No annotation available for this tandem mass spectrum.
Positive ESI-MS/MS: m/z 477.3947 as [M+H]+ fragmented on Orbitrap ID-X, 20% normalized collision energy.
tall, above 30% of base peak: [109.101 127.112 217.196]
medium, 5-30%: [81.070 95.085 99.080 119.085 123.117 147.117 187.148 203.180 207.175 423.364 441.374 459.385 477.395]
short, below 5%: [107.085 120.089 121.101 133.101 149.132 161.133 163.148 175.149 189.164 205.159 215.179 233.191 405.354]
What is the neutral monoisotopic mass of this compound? 476.3866
Provide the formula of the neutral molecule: C30H52O4
Calculate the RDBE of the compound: 5
Notes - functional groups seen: alcohol; steroid-type tetracycle
SMILES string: CC1(C)CCCC(C)(C2CCC3(C)C2C(O)CC2C4(C)CCC(O)C(C)(C)C4C(O)CC23C)O1
Identify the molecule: Panaxatriol
Best-documented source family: Araliaceae
